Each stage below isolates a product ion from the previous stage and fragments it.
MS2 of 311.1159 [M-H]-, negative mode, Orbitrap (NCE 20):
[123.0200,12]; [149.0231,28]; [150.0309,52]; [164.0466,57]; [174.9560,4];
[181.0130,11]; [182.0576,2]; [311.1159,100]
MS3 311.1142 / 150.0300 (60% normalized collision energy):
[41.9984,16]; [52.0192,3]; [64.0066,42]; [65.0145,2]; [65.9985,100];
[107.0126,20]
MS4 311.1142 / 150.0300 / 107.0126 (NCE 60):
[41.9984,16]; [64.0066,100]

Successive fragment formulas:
C16H15N4O3-, minus C10H11NO gives C6H4N3O2-, minus C2H3O gives C4HN3O-
FORMULA	C16H16N4O3
SMILES	Cc1cccc(C)c1NC(=O)Cn1cnc2onc(C)c2c1=O
NAME	N-(2,6-DIMETHYLPHENYL)-2-{3-METHYL-4-OXO-4H,5H-[1,2]OXAZOLO[5,4-D]PYRIMIDIN-5-YL}ACETAMIDE
